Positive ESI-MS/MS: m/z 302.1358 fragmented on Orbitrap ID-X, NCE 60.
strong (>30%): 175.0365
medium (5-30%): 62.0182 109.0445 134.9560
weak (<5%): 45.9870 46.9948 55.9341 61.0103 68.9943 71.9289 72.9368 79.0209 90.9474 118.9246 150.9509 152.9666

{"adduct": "[M+H]+", "formula": "C15H18F3NO2"}
